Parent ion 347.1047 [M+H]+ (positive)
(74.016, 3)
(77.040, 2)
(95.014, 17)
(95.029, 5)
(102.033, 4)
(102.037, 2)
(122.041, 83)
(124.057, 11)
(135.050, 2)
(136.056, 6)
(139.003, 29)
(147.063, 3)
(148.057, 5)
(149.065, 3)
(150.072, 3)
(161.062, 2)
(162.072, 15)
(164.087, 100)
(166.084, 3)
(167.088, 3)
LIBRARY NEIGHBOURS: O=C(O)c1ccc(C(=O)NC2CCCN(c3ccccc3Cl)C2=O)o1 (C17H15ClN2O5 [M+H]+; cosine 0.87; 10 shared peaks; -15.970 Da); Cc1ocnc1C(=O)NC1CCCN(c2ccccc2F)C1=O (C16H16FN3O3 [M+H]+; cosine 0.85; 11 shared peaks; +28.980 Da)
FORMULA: C17H15FN2O5
RDBE: 11
SMILES: O=C(O)c1ccc(C(=O)NC2CCCN(c3ccccc3F)C2=O)o1
INSTRUMENT: Bruker timsTOF Pro 2
COLLISION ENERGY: 60 eV
CCS: 178.4
